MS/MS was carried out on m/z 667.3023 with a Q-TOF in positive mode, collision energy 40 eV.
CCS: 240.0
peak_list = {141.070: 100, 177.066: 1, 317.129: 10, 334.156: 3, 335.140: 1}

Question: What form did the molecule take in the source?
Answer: [2M+H]+
Question: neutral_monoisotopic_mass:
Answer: 333.1477
Question: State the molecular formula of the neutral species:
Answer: C20H19N3O2
Question: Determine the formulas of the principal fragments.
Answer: 334.156 C20H20N3O2+; 317.129 C20H17N2O2+; 141.070 C11H9+
Question: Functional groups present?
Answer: amide, urea, benzene ring
Question: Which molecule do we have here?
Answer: 3-[({[(naphthalen-2-yl)methyl]carbamoyl}amino)methyl]benzamide
Question: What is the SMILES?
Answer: NC(=O)c1cccc(CNC(=O)NCc2ccc3ccccc3c2)c1
